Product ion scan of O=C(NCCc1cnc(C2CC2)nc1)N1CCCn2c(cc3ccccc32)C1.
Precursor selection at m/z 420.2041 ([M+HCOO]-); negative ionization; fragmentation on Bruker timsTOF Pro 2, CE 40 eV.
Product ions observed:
+++ > 30 %	133.0773 [C8H9N2-], 260.1528
++ 5–30 %	116.0502 [C8H6N-], 218.1281 [C12H16N3O-], 374.1968 [C22H24N5O-], 375.1957, 375.2037 [C22H25N5O-]
